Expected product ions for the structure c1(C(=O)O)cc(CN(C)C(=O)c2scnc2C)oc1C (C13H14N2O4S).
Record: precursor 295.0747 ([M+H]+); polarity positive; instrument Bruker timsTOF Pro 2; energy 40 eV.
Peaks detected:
70.9953=3%; 73.0110=3%; 79.0182=10% <C5H3O+>; 93.0346=6% <C6H5O+>; 98.0068=7% <C4H4NS+>; 99.0140=10% <C4H5NS+>; 100.0224=27% <C4H6NS+>; 121.0293=84% <C7H5O2+>; 126.0017=50% <C5H4NOS+>; 127.9977=3%; 139.0399=100% <C7H7O3+>; 155.0286=5% <C6H7N2OS+>; 157.0440=14% <C6H9N2OS+>
